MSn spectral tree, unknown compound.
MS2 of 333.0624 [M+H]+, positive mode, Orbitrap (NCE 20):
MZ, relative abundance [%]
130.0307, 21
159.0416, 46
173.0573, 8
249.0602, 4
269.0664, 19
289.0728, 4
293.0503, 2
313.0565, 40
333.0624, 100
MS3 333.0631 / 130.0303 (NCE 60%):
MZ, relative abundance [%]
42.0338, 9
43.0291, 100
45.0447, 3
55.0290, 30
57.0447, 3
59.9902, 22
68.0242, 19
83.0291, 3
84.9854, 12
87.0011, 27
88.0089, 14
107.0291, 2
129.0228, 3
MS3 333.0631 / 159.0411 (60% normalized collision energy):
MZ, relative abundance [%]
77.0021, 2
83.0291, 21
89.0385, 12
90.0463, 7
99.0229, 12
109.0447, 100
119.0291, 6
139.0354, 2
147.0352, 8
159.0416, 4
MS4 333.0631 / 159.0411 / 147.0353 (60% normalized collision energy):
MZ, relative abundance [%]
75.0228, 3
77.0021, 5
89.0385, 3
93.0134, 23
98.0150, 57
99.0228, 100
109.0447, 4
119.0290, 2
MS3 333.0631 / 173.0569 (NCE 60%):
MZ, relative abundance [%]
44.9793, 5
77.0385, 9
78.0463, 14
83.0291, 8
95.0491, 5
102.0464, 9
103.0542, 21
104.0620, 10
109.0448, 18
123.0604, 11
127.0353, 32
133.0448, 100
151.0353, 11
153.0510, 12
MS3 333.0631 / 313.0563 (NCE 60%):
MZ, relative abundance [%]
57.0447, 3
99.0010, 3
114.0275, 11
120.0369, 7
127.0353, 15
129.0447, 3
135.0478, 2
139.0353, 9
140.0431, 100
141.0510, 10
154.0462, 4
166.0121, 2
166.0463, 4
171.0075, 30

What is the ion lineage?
C12H12F3N4O2S+, minus C4H6N4O2S gives C8H6F3+
C12H12F3N4O2S+, minus FH gives C12H11F2N4O2S+
FORMULA: C12H11F3N4O2S
SMILES: COC(=O)Nc1nc(SCc2cccc(C(F)(F)F)c2)n[nH]1
